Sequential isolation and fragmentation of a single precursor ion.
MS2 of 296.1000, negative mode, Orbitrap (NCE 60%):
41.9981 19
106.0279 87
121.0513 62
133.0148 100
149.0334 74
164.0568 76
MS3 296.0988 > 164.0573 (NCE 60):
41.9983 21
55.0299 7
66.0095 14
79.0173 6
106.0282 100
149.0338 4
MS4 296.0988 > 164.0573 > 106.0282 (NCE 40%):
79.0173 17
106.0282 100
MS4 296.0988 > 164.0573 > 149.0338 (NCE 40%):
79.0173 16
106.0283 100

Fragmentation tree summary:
C11H14N5O5- -(C5H8O4)-> C6H6N5O- -(C2H4NO)-> C4H2N4-
C11H14N5O5- -(C5H8O4)-> C6H6N5O- -(CH3)-> C5H3N5O-
1. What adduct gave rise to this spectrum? [M-H]-
2. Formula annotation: C11H15N5O5
3. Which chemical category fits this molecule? Purine nucleosides
4. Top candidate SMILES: c1(NC)nc(=O)c2ncn(C3OC(CO)C(O)C3O)c2[nH]1
5. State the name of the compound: N2-methyl-guanosine
6. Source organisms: Lactobacillus acidophilus
